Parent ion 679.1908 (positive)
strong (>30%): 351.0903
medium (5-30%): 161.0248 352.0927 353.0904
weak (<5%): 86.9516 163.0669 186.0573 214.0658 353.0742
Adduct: [2M+Na]+
Formula: C13H17FN4O3S
Precursor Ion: C26H34F2N8NaO6S2+
Smiles: COC(C)CS(=O)(=O)Nc1nnn(-c2ccc(F)cc2)c1C
Name: N-[1-(4-fluorophenyl)-5-methyl-1H-1,2,3-triazol-4-yl]-2-methoxypropane-1-sulfonamide
Instrument: Bruker timsTOF Pro 2
Collision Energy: 40 eV
Ccs: 256.3
